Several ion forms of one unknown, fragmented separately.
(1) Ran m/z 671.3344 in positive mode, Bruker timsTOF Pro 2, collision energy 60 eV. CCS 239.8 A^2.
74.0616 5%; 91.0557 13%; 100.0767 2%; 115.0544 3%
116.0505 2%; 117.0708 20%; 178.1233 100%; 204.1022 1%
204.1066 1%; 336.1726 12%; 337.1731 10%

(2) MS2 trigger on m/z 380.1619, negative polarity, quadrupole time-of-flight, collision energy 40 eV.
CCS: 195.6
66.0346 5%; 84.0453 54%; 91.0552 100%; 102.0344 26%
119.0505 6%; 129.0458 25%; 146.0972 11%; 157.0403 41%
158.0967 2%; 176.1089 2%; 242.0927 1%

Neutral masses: 335.1636 from 671.3344 as [2M+H]+; 335.1637 from 380.1619 as [M+HCOO]-.
1. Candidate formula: C20H21N3O2
2. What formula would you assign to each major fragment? from the [2M+H]+ precursor, 336.1726 C20H22N3O2+; 178.1233 C11H16NO+; 117.0708 C9H9+; 91.0557 C7H7+; 74.0616 C3H8NO+
3. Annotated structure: N#Cc1cccc(CNC(=O)N2CCOC(Cc3ccccc3)C2)c1
